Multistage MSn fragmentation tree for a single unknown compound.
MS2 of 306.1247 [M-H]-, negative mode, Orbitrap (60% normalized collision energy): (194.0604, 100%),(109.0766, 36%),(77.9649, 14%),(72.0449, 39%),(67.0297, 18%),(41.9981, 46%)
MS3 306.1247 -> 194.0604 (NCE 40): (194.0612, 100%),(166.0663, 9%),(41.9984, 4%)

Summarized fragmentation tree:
C18H16N3O2- -(C5H8N2O)-> C13H8NO-
Formula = C18H17N3O2
Smiles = CNC(=O)CCNC(=O)c1ccccc1-c1ccccc1C#N
